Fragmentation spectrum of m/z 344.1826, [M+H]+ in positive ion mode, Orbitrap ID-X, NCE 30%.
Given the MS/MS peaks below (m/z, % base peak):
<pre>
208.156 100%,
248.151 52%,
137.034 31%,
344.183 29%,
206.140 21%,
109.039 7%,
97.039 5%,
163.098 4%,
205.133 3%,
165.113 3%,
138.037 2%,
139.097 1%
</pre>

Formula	C16H21N7O2
Smiles	CN(C)c1ccc(N2CCN(C(=O)COc3ncccn3)CC2)nn1
